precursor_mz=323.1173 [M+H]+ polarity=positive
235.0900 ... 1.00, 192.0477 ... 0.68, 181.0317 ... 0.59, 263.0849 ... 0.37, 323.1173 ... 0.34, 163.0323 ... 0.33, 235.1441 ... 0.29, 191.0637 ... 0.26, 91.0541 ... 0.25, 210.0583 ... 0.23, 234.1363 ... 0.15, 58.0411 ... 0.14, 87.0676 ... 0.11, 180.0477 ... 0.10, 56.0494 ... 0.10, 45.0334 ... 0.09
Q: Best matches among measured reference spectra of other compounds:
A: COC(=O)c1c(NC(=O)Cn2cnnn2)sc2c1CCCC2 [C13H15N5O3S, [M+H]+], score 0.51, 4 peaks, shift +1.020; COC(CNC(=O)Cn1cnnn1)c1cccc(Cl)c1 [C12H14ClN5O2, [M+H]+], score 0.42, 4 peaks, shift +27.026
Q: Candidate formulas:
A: C8H17F3N4O6 (0.0 ppm), C14H18N4O3S (+0.2 ppm), C12H12F2N8O (-0.6 ppm), C9H21F2N2O6P (-1.6 ppm), C10H21ClF2N2O5 (-2.1 ppm); 30 CHNOPSFCl formulas within 5 ppm
Q: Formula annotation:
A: C14H18N4O3S
Q: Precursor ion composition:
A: C14H19N4O3S+
Q: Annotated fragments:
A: 87.0676 C4H9NO+, 58.0411 C3H6O+, 56.0494 C3H6N+, 45.0334 C2H5O+
Q: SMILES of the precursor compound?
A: COCCNC(=O)Cn1nnc2sc3c(c2c1=O)CCCC3
Q: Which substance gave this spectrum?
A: N-(2-methoxyethyl)-2-(4-oxo-5,6,7,8-tetrahydro[1]benzothieno[2,3-d][1,2,3]triazin-3(4H)-yl)acetamide
Q: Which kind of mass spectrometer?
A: Orbitrap ID-X, MSn scans merged into one pseudo-MS2
Q: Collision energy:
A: NCE 15/20/40/60 merged
